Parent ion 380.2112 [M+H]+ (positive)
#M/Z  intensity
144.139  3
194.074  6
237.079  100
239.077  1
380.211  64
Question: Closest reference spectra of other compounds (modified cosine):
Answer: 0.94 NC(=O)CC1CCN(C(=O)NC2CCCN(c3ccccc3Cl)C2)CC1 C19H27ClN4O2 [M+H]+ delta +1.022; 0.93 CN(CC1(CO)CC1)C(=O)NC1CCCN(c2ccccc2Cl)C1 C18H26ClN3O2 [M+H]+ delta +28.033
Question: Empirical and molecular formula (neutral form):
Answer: C20H30ClN3O2
Question: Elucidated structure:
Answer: CN(CCC1CCOCC1)C(=O)NC1CCCN(c2ccccc2Cl)C1
Question: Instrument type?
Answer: Bruker timsTOF Pro 2
Question: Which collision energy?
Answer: 20 eV
Question: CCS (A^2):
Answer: 192.2
